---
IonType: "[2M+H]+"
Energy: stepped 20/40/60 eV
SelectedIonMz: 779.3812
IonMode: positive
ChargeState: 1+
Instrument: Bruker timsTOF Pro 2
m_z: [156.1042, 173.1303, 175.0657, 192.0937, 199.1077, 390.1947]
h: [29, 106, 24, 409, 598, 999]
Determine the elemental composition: C19H24FN5O3. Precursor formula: C38H49F2N10O6+. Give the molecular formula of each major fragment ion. 199.1077 C9H15N2O3+; 192.0937 C10H11FN3+; 173.1303 C8H17N2O2+. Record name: 5-{[({[3-fluoro-4-(1H-imidazol-1-yl)phenyl]methyl}carbamoyl)amino]methyl}-N,N-dimethyloxolane-2-carboxamide. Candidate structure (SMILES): CN(C)C(=O)C1CCC(CNC(=O)NCc2ccc(-n3ccnc3)c(F)c2)O1.
